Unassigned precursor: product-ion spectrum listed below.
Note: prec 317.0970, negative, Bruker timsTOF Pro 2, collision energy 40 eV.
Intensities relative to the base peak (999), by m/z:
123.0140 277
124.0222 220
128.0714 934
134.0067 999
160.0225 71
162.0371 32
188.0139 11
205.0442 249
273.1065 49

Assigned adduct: [M-H]-. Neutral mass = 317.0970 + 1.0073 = 318.1043 Da.
Elemental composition C16H18N2O3S (+1.5 ppm, RDBE 9), picked from 64 formulas within 10 ppm.
Breaking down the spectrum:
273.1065 C15H17N2OS-, loss of carbon dioxide (CO2)
205.0442 C10H9N2OS-, loss of C6H8O2
160.0225 C9H6NS-, loss of C7H11NO3
134.0067 C7H4NS-, loss of C9H13NO3
128.0714 C6H10NO2-, loss of C10H7NOS
Fragments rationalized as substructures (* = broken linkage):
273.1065 *C1(C)CCN(C(=O)CCc2nc3ccccc3s2)C1
205.0442 *N(*)C(=O)CCc1nc2ccccc2s1
160.0225 *CCc1nc2ccccc2s1
134.0067 *c1nc2ccccc2s1
Structure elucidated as CC1(C(=O)O)CCN(C(=O)CCc2nc3ccccc3s2)C1; its formula is C16H18N2O3S.
